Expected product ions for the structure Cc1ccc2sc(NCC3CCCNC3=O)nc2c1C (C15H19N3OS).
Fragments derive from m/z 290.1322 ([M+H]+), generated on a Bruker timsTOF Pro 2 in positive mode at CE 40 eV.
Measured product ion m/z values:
| m/z | rel. int. | ion |
|---|---|---|
| 84.082 | 6 | C5H10N+ |
| 112.076 | 35 | C6H10NO+ |
| 137.043 | 2 |  |
| 152.053 | 4 |  |
| 163.045 | 3 | C9H9NS+ |
| 164.048 | 22 |  |
| 179.064 | 100 | C9H11N2S+ |
| 191.064 | 84 | C10H11N2S+ |
